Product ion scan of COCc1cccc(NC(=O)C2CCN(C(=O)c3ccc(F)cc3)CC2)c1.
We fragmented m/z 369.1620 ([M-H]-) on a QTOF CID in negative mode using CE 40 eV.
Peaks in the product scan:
93.0353 (2)
95.0309 (32) [C6H4F-]
106.0668 (10)
136.0770 (100) [C8H10NO-]
138.0362 (62) [C7H5FNO-]
204.0837 (9) [C12H11FNO-]
206.0980 (18)
230.1187 (14) [C14H16NO2-]
232.0773 (3)
369.1615 (4) [C21H22FN2O3-]
